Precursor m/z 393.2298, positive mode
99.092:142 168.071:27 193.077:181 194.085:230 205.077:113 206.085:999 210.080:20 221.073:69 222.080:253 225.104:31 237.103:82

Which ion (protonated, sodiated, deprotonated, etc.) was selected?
[M+H]+
Molecular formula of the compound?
C23H28N4O2
Can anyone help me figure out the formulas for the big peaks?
222.080 C14H10N2O+, 206.085 C14H10N2+, 194.085 C13H10N2+
Best-matching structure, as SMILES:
COc1ccc(-n2c(CN3CCN(C(=O)C(C)C)CC3)nc3ccccc32)cc1
Instrument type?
Bruker timsTOF Pro 2
CE:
60 eV
